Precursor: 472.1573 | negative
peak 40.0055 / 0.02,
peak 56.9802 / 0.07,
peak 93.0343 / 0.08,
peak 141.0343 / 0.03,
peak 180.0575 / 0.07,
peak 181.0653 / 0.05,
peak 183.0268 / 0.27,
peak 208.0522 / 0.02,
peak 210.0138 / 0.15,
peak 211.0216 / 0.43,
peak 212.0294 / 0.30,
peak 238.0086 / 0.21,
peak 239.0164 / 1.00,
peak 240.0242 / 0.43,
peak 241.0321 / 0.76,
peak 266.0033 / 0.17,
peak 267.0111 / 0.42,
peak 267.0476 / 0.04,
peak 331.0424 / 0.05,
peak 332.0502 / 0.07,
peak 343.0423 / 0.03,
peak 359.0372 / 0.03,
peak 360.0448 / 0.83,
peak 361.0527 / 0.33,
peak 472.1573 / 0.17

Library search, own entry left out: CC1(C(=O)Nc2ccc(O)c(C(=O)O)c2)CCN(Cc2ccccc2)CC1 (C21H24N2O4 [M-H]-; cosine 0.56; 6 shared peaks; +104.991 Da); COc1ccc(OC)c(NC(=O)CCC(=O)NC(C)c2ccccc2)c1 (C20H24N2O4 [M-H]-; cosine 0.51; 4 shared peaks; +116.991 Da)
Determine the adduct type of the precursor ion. [M-H]-
Which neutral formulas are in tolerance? C15H23F4N7O6 (0.0 ppm), C28H27NO4S (-3.2 ppm), C16H33ClN5O5PS (+3.6 ppm), C14H26F6N5O4P (+4.0 ppm); 128 CHNOPSFCl formulas within 5 ppm
Neutral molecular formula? C28H27NO4S
Which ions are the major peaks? 267.0111 C15H7O3S-, 241.0321 C14H9O2S-, 240.0242 C14H8O2S-, 239.0164 C14H7O2S-, 211.0216 C13H7OS-
Compound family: Organic oxygen compounds > Organooxygen compounds > Carbonyl compounds
Detected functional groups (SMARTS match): ketone, phenol, tertiary amine, benzene ring, piperidine, thiophene
Inferred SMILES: O=C(c1ccc(OCCN2CCCCC2)cc1)c1c(-c2ccc(O)cc2)sc2cc(O)ccc12
State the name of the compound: raloxifene
Instrument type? Orbitrap ID-X, MSn scans merged into one pseudo-MS2
Collision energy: NCE 20/40/45/60 merged
